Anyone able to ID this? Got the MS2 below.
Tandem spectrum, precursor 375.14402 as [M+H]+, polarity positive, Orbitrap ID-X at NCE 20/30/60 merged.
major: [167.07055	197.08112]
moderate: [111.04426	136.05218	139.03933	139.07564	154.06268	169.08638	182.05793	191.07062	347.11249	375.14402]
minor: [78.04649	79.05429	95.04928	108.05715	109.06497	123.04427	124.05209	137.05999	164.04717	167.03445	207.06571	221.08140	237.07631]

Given [M+H]+, one obtains M = 375.14402 - 1.0073 = 374.1367 Da.
Only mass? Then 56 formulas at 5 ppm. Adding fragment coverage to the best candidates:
C20H22O7 +0.5 ppm, 100%
C18H24F2O4S +1.1 ppm, 100%
C15H23ClN4O5 +2.8 ppm, 100%
Tied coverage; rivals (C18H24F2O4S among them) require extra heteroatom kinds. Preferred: C20H22O7, +0.5 ppm, RDBE 10.
Reading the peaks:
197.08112 C10H13O4+, loss of C10H10O3
182.05793 C9H10O4+, loss of C11H13O3
167.07055 C9H11O3+, loss of C11H12O4
154.06268 C8H10O3+, loss of C12H13O4
139.07564 C8H11O2+, loss of C12H12O5
136.05218 C8H8O2+, loss of C12H15O5
111.04426 C6H7O2+, loss of C14H16O5
Chemical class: Furanoisoflavonoids
Structure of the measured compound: 2,3,8,9,10-pentamethoxy-6a,11a-dihydro-6H-[1]benzofuro[3,2-c]chromene, C20H22O7, COc1cc2c(cc1OC)C1Oc3c(cc(OC)c(OC)c3OC)C1CO2.
